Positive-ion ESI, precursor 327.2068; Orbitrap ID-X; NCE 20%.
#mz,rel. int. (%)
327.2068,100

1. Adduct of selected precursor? [M+H]+
2. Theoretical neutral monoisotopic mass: 326.1994
3. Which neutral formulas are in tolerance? C11H28FN6O2P (0.0 ppm), C20H26N2O2 (+0.3 ppm), C12H28ClFN6O (-0.6 ppm); 13 CHNOPSFCl formulas within 5 ppm
4. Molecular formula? C20H26N2O2
